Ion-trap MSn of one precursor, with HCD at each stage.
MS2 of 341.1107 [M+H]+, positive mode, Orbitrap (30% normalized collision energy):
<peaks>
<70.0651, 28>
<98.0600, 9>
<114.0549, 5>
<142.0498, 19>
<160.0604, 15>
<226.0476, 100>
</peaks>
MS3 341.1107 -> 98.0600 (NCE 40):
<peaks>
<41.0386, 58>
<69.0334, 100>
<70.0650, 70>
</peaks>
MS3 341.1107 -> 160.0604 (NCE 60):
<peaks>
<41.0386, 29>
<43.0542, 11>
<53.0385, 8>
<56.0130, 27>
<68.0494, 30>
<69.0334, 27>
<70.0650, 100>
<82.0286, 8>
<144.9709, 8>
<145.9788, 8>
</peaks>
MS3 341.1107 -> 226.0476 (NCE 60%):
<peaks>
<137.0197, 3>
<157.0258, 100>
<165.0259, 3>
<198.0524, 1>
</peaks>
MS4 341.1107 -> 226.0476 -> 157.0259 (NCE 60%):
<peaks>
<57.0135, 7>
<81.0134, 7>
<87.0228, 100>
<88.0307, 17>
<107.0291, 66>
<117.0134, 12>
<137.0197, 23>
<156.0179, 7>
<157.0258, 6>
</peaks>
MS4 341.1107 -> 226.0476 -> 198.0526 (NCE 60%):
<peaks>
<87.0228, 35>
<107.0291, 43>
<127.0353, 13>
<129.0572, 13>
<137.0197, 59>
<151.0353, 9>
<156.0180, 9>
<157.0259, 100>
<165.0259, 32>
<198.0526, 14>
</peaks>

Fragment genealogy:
C16H16F3N2O3+ -(C11H8F3NO2)-> C5H8NO+
C16H16F3N2O3+ -(C5H9NO2)-> C11H7F3NO+ -(CO)-> C10H7F3N+
{"formula": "C16H15F3N2O3", "smiles": "Cn1c(C(=O)N2CCC(C(=O)O)C2)cc2cc(C(F)(F)F)ccc21"}
